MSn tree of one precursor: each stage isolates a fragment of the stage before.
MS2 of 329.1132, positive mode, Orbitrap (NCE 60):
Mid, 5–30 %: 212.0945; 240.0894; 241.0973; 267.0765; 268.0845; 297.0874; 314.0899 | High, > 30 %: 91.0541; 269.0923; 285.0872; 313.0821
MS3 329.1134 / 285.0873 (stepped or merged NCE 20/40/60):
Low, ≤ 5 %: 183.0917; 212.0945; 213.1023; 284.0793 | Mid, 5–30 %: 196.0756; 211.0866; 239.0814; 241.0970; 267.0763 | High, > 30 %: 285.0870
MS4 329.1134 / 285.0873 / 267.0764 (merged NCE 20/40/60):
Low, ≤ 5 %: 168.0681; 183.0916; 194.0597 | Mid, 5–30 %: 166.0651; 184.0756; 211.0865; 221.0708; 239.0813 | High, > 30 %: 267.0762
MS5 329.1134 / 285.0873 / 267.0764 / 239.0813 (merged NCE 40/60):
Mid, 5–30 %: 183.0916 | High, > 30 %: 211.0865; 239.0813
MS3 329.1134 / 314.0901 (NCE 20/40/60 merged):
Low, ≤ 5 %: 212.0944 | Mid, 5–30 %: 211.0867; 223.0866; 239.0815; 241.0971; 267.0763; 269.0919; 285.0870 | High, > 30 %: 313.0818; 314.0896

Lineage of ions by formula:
C17H17N2O5+, minus C2H4O gives C15H13N2O4+, minus H2O gives C15H11N2O3+, minus CO gives C14H11N2O2+
C17H17N2O5+, minus CH3 gives C16H14N2O5+
Fragmented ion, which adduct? [M+H]+. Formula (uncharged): C17H16N2O5. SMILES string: COc1cc2nc(O)c3c(C)nc(C)c(C(=O)O)c3c2cc1OC.
